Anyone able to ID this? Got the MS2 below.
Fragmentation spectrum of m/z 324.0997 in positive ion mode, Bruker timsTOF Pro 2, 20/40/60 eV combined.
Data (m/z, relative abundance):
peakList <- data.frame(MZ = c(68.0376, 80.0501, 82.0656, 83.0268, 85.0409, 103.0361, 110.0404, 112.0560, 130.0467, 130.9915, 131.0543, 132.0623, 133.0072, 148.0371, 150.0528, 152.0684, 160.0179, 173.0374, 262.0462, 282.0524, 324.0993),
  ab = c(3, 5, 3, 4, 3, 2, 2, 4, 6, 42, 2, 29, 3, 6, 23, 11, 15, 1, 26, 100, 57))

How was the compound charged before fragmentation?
[M+H]+
Mass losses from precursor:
C3H6 (propene) to 282.0524
Formula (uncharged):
C12H16F3N3O2S
Q: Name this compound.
1-{[1-(propan-2-yl)-1H-pyrazol-4-yl]sulfonyl}-4-(trifluoromethyl)-1,2,3,6-tetrahydropyridine
Proposed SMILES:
CC(C)n1cc(S(=O)(=O)N2CC=C(C(F)(F)F)CC2)cn1
